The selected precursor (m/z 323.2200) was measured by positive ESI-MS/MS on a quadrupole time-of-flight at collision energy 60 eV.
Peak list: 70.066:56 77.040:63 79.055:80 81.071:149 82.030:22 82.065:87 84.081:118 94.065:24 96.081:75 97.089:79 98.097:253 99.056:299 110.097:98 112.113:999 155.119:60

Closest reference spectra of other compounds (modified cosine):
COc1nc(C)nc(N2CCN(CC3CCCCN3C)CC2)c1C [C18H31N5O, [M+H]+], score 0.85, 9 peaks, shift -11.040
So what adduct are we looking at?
[M+H]+
Based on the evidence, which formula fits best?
C15H26N6O2
Annotate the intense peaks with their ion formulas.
112.113 C7H14N+, 110.097 C7H12N+, 99.056 C4H7N2O+, 98.097 C6H12N+, 84.081 C5H10N+, 82.065 C5H8N+, 81.071 C6H9+, 79.055 C6H7+
Compound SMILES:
CC1CCC(CNC(=O)CC2(n3cnnn3)CCOCC2)N1C
Proper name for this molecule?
N-{[(2S,5S)-1,5-dimethylpyrrolidin-2-yl]methyl}-2-[4-(1H-1,2,3,4-tetrazol-1-yl)oxan-4-yl]acetamide
